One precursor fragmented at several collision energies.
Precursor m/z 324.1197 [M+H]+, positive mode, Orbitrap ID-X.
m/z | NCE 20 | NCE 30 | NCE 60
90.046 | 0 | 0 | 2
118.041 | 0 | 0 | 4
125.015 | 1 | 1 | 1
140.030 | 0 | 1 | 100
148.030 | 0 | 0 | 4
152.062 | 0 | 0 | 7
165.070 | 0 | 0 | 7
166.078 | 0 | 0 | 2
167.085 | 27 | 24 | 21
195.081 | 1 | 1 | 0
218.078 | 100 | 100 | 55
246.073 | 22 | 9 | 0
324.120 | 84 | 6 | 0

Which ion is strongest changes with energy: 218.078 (C13H10F2N+) at the low end, 140.030 (C7H4F2N+) at the high end.
FRAGMENTS: 246.073 C14H10F2NO+, 218.078 C13H10F2N+, 167.085 C13H11+, 140.030 C7H4F2N+
FORMULA: C20H15F2NO
SMILES: O=C(Nc1c(F)cccc1F)C(c1ccccc1)c1ccccc1
